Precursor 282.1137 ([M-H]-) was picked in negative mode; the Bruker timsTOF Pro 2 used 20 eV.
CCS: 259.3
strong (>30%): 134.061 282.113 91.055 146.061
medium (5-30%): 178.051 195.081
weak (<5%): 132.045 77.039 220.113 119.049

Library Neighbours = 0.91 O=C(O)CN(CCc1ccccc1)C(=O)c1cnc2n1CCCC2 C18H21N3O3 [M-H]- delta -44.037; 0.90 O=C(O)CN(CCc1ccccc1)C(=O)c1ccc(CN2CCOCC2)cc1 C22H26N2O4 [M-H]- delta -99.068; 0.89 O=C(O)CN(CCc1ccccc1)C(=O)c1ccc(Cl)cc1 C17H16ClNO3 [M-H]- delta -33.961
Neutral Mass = 283.1208
Candidate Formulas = C17H17NO3 (+0.5 ppm), C15H19F2NS (+1.2 ppm), C12H26ClNS2 (+5.1 ppm), C10H22FN3OS2 (+7.6 ppm), C8H22N5O2PS (-7.8 ppm); 26 CHNOPSFCl formulas within 10 ppm
Formula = C17H17NO3
Fragments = 146.061 C9H8NO-, 134.061 C8H8NO-, 91.055 C7H7-
Smiles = O=C(O)CN(CCc1ccccc1)C(=O)c1ccccc1
